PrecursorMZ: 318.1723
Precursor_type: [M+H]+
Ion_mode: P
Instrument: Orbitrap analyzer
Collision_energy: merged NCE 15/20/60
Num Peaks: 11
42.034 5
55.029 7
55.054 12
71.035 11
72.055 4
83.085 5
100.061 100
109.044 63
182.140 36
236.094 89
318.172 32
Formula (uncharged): C16H20FN5O
Q: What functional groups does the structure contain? amide; benzene ring; aryl fluoride
Proposed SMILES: O=C(Cc1ccc(F)cc1)NCc1nnnn1C1CCCCC1
